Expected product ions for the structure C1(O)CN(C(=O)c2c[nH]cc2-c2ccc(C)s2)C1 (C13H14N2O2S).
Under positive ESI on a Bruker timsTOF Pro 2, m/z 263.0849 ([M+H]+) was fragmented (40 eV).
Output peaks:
idx ProductMz Abundance
1 91.0553 5.0
2 117.0581 6.5
3 118.0661 17.3
4 128.0510 2.7
5 129.0580 10.1
6 130.0656 4.2
7 134.0195 2.4
8 135.0273 28.3
9 146.0609 2.5
10 147.0146 3.1
11 157.0530 9.3
12 161.0302 2.3
13 162.0381 62.6
14 175.0096 4.4
15 190.0329 100.0
Ion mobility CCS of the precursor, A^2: 159.1
